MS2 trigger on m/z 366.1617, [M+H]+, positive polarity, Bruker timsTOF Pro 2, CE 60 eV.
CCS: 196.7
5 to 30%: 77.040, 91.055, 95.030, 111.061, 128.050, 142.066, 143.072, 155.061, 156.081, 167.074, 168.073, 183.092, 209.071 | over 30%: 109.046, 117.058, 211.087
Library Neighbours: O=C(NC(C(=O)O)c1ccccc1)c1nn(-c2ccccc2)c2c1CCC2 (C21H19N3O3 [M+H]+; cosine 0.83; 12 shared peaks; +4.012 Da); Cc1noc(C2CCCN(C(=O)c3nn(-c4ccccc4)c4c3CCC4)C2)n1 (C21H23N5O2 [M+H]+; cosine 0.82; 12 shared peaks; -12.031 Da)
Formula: C21H20FN3O2
Fragments: 209.071 C13H9N2O+; 167.074 C9H10FNO+; 156.081 C8H11FNO+; 111.061 C7H8F+; 109.046 C7H6F+; 95.030 C6H4F+
Diagnostic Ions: 109.046 = fluorobenzyl
Smiles: O=C(NCc1ccc(CO)c(F)c1)c1nn(-c2ccccc2)c2c1CCC2
Name: N-{[3-fluoro-4-(hydroxymethyl)phenyl]methyl}-1-phenyl-1H,4H,5H,6H-cyclopenta[c]pyrazole-3-carboxamide
